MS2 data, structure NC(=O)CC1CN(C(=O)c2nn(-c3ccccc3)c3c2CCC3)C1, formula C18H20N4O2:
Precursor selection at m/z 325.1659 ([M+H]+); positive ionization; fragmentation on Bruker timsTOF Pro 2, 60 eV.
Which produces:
strong at m/z 117.058 155.061 [C10H7N2+] 211.087 [C13H11N2O+].
medium at m/z 77.039 [C6H5+] 128.050 143.074 183.093 [C12H11N2+] 209.071 [C13H9N2O+].
Collision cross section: 258.2
